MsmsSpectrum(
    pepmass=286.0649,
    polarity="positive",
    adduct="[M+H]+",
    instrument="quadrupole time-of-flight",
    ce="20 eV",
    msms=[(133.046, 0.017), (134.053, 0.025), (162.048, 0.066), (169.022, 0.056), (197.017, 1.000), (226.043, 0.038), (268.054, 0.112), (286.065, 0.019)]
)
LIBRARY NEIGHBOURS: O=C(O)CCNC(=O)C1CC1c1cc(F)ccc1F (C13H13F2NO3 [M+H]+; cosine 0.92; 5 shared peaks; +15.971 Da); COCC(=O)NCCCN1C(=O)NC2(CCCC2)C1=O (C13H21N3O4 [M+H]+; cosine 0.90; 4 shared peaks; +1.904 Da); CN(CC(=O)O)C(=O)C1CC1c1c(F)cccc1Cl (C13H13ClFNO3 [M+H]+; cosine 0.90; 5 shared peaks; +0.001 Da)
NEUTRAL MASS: 285.0568
FORMULA: C13H13ClFNO3
FRAGMENTS: 268.054 C13H12ClFNO2+, 197.017 C10H7ClFO+, 169.022 C9H7ClF+
RDBE: 7
SMILES: O=C(O)CCNC(=O)C1CC1c1c(F)cccc1Cl
